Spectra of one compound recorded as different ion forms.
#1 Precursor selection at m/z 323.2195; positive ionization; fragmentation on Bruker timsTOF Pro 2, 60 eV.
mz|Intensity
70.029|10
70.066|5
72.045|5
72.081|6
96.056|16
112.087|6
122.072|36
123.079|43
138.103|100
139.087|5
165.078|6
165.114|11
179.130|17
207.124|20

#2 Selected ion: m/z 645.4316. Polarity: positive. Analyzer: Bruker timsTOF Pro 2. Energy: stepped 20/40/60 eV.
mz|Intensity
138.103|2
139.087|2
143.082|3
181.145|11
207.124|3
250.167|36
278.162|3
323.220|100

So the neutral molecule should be 322.2122 from 323.2195 as [M+H]+, 322.2122 from 645.4316 as [2M+H]+.
Q: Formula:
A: C15H26N6O2
Q: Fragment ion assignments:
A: from the [2M+H]+ precursor, 323.220 C15H27N6O2+, 250.167 C12H20N5O+, 181.145 C9H17N4+
Q: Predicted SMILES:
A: C1CN(C(=O)NC(C)C(=O)N(C)C)C(C)c2nnc(C(C)C)n21
